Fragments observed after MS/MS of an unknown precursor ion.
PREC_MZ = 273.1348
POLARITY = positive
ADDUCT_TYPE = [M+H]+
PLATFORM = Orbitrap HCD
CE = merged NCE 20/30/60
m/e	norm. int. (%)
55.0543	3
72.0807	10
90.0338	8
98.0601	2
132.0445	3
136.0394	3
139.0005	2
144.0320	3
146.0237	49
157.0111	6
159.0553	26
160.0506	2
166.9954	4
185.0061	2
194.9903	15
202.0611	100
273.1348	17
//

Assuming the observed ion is [M+H]+, M is 273.1348 - 1.0073 = 272.1275 Da.
Tolerance 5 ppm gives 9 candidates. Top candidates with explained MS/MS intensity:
C6H18ClFN8O -0.3 ppm, 69%
C14H16N4O2 +0.7 ppm, 88%
C11H20ClF3N2 +3.0 ppm, 47%
Given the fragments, C14H16N4O2 is the most plausible formula (+0.7 ppm; RDBE 9).
Proposed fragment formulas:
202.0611 C10H8N3O2+, loss of pyrrolidine (C4H9N)
159.0553 C9H7N2O+, loss of C5H10N2O
144.0320 C8H4N2O+, loss of C6H13N2O
90.0338 C6H4N+, loss of C8H13N3O2
72.0807 C4H10N+, loss of C10H7N3O2
Fragmentation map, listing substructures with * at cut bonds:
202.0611 *C(=O)Nc1ccc(-c2nnc(C)o2)cc1
159.0553 *c1ccc(-c2nnc(C)o2)cc1
144.0320 *c1ccc(-c2nnc(*)o2)cc1
90.0338 *Nc1ccc(*)cc1
Annotation: C(=O)(Nc1ccc(-c2nnc(C)o2)cc1)N1CCCC1, C14H16N4O2
